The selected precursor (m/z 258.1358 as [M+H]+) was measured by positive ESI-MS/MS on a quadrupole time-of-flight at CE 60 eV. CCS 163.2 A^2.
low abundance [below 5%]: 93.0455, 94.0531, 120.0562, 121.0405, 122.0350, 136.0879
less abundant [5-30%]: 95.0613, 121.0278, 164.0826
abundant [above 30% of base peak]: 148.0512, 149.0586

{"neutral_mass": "257.1277", "precursor_ion": "C13H16N5O+", "fragments": "164.0826 C8H10N3O+, 149.0586 C7H7N3O+, 148.0512 C7H6N3O+, 121.0405 C6H5N2O+, 121.0278 C5H3N3O+, 95.0613 C5H7N2+, 93.0455 C5H5N2+", "formula": "C13H15N5O", "rdbe": "9", "groups": "amide; pyrimidine", "smiles": "Cc1cnc(C(=O)Nc2cnc(C(C)C)nc2)cn1", "name": "5-methyl-N-[2-(propan-2-yl)pyrimidin-5-yl]pyrazine-2-carboxamide"}
